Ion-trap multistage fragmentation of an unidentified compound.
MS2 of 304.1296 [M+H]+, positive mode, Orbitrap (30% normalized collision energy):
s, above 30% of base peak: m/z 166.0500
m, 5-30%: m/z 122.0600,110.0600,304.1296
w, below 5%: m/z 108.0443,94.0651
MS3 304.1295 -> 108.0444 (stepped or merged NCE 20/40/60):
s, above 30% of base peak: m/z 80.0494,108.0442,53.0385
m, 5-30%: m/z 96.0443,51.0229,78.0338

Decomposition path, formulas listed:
C15H18N3O4+ -(C9H12N2O3)-> C6H6NO+
{"formula": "C15H17N3O4", "smiles": "COc1ccc(C(=O)NCc2cccnc2OC)c(OC)n1", "name": "2,6-DIMETHOXY-N-[(2-METHOXYPYRIDIN-3-YL)METHYL]PYRIDINE-3-CARBOXAMIDE"}
